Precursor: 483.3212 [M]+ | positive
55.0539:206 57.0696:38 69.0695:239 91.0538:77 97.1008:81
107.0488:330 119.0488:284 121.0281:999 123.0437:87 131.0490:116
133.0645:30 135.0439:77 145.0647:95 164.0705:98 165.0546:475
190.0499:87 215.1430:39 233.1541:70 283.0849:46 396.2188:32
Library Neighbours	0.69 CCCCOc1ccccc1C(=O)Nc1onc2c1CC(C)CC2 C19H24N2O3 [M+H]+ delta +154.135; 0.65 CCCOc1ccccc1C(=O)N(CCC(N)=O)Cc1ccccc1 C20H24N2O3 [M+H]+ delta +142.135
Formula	C29H43N2O4+
Class	Benzene and substituted derivatives / Anilides
Name	Otilonium
Smiles	CCCCCCCCOc1ccccc1C(=O)Nc1ccc(C(=O)OCC[N+](C)(CC)CC)cc1
Instrument	Orbitrap ID-X
Collision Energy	NCE 60
